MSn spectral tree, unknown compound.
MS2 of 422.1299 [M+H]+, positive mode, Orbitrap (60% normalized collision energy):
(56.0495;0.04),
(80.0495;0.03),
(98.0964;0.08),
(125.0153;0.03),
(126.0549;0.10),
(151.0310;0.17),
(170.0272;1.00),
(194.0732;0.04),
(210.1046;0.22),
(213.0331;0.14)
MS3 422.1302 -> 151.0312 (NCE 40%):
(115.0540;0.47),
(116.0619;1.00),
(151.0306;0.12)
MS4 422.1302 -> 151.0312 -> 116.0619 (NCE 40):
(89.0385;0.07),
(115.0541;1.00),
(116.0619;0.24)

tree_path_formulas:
C20H25ClN3O3S+ -(C11H17N3O3S)-> C9H8Cl+ -(Cl)-> C9H8+
- Which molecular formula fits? C20H24ClN3O3S
- Can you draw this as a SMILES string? CC1(c2ccc(Cl)cc2)CCN(C(=O)NCc2ncccc2S(C)(=O)=O)CC1
